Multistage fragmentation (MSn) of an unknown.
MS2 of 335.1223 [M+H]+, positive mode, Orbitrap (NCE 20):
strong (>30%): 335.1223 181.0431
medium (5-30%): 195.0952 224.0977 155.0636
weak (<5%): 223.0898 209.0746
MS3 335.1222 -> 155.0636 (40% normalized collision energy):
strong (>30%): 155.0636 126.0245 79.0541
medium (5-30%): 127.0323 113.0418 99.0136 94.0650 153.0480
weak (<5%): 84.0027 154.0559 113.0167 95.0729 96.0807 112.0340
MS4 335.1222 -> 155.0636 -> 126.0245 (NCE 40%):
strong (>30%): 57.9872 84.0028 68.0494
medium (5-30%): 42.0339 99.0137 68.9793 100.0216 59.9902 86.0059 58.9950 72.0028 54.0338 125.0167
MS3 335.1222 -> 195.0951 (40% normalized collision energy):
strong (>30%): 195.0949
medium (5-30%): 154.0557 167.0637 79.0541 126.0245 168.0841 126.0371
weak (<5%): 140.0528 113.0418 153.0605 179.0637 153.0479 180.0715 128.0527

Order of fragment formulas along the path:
C17H20FN2O2S+ -(C10H9FO2)-> C7H11N2S+ -(C2H5)-> C5H6N2S+
C17H20FN2O2S+ -(C7H5FO2)-> C10H15N2S+
1. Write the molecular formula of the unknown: C17H19FN2O2S
2. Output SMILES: CCC(Oc1ccc(F)cc1)C(=O)Nc1nc2c(s1)CCCC2
